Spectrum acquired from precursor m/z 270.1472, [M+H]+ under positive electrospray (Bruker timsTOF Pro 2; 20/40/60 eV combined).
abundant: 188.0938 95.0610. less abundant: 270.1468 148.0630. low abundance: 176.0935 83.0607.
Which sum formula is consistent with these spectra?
C13H15N7
Proposed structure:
Cn1cc(CNc2ncnc3c2ncn3C2CC2)cn1
